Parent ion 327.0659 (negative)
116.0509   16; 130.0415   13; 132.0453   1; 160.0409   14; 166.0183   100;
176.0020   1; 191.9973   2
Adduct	[M-H]-
Candidate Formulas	C16H13ClN4O2 (+1.4 ppm), C10H17FN2O7S (-2.7 ppm), C13H17Cl2F3N2 (+3.3 ppm), C10H17ClF4O5 (+9.5 ppm); 92 CHNOPSFCl formulas within 10 ppm
Formula	C16H13ClN4O2
Precursor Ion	C16H12ClN4O2-
Smiles	O=C(CNC(=O)c1ccccc1)Nc1n[nH]c2c(Cl)cccc12
Instrument	Bruker timsTOF Pro 2
Collision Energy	40 eV
Ccs	176.8
